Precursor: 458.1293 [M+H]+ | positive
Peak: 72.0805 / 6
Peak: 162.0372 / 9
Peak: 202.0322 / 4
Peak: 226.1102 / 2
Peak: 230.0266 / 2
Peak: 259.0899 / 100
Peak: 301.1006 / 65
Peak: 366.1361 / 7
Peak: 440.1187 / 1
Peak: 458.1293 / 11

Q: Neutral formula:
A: C23H24ClN3O3S
Q: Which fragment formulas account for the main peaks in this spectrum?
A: 301.1006 C16H17N2O2S+; 259.0899 C14H15N2OS+; 162.0372 C9H8NS+
Q: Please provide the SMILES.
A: COc1ccc(Cl)cc1NC(=O)CSc1cn(CC(=O)N2CCCC2)c2ccccc12
Q: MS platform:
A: Orbitrap ID-X
Q: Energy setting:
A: 20% (normalized)
